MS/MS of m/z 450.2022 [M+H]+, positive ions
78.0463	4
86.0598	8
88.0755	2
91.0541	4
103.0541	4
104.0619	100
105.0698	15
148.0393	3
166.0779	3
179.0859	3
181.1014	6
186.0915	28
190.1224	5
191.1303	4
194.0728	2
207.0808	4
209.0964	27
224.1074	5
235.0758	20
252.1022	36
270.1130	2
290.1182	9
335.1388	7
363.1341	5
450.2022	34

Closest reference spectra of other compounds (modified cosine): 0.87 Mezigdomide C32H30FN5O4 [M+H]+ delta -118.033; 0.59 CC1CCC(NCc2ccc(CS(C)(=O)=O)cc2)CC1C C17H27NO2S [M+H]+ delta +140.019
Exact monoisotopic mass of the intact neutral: 449.1951
Give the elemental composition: C25H27N3O5
Major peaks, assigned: 252.1022 C16H14NO2+, 186.0915 C12H12NO+, 104.0619 C8H8+
Best-matching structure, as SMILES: O=C1CCC(N2Cc3c(OCc4ccc(CN5CCOCC5)cc4)cccc3C2=O)C(=O)N1
Substance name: Iberdomide
Which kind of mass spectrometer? Orbitrap ID-X
Energy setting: stepped or merged NCE 20/45/60
